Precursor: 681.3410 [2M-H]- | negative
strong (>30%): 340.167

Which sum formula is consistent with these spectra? C19H23N3O3. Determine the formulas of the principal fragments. 340.167 C19H22N3O3-. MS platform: Bruker timsTOF Pro 2. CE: 20 eV. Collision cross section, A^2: 255.3.
